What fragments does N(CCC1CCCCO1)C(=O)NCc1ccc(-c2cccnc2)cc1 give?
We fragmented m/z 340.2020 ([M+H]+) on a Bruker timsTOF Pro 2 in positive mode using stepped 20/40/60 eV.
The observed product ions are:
211.088=100;168.082=82;169.089=55;340.203=40;130.124=29;185.108=19;167.074=12;156.092=5;95.087=4;113.097=3
Ion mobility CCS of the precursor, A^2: 202.7
